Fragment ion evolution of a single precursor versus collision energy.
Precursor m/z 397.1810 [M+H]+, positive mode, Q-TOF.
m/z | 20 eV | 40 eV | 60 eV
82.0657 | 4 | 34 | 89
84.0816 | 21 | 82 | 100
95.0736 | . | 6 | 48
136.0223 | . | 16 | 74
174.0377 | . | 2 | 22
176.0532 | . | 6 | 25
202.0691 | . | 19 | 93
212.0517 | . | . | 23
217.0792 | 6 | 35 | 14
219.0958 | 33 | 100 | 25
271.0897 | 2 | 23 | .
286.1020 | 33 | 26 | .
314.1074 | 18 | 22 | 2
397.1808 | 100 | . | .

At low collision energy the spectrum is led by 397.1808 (C20H25N6OS+); at high energy, 84.0816 (C5H10N+) takes over.
Q: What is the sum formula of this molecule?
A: C20H24N6OS
Q: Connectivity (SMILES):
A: O=C(c1cn(C2CCNCC2)nn1)N1CCC(c2nc3ccccc3s2)CC1
